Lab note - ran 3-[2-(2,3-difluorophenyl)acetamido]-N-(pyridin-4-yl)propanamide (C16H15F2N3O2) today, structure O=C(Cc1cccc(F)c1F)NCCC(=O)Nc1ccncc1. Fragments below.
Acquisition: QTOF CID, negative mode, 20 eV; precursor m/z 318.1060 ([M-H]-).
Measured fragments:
Tall (>30%):
164.083 [C8H10N3O-]
Medium (5-30%):
93.046 [C5H5N2-] 147.056 [C8H7N2O-] 150.036 [C8H5FNO-] 190.062 [C9H8N3O2-] 318.106 [C16H14F2N3O2-]
Short (<5%):
127.037 [C7H5F2-]
CCS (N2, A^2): 170.9
